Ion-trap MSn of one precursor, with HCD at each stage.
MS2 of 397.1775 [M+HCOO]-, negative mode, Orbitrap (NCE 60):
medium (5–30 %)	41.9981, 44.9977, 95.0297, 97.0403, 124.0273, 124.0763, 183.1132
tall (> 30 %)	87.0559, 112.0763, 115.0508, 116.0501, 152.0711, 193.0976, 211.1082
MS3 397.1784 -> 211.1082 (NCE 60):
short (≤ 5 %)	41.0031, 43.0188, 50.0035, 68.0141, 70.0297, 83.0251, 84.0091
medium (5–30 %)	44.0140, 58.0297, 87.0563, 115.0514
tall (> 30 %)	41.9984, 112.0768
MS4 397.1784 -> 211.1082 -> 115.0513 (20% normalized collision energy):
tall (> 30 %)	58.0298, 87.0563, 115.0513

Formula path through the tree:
C19H26FN2O6- -(C9H11FO3)-> C10H15N2O3- -(C6H8O)-> C4H7N2O2-
formula: C18H25FN2O4
smiles: c1cccc(F)c1C(O)CNC(=O)C(NC(=O)C1CCCC1)C(C)O
